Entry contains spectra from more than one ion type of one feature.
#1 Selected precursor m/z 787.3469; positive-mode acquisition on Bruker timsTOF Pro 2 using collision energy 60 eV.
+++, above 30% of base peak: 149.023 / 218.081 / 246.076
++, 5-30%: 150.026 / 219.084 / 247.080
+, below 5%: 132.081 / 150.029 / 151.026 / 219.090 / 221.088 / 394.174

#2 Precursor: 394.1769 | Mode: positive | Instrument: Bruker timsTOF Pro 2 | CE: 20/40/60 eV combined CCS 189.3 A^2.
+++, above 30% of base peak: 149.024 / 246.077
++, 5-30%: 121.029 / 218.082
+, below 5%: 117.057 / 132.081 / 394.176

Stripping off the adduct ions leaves 393.1698 from 787.3469 as [2M+H]+, 393.1696 from 394.1769 as [M+H]+.
Q: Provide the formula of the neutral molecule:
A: C22H23N3O4
Q: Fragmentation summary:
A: from the [2M+H]+ precursor, 246.076 C13H12NO4+; 218.081 C12H12NO3+; 149.023 C8H5O3+; 132.081 C9H10N+
Q: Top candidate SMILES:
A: O=C(NCc1ccc2c(c1)CNC2)C1CCCN1C(=O)c1ccc2c(c1)OCO2
